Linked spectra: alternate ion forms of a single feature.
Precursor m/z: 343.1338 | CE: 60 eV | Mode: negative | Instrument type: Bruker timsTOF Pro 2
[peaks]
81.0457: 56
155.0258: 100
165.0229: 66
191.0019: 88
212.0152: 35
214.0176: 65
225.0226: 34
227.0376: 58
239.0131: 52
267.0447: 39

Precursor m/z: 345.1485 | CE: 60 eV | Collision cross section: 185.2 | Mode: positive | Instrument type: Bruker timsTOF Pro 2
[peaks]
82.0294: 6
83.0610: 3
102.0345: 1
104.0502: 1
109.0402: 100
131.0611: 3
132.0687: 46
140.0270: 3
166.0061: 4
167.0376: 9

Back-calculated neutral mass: 344.1411 from 343.1338 as [M-H]-, 344.1412 from 345.1485 as [M+H]+.
- Give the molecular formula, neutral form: C18H21ClN4O
- Main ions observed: from the [M+H]+ precursor, 167.0376 C8H8ClN2+, 166.0061 C8H5ClNO+, 132.0687 C8H8N2+, 109.0402 C5H5N2O+
- Name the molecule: N-[4-chloro-2-(cyanomethyl)phenyl]-5-methyl-1-(pentan-3-yl)-1H-pyrazole-4-carboxamide
- Structure, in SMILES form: n1(C(CC)CC)ncc(C(=O)Nc2ccc(Cl)cc2CC#N)c1C
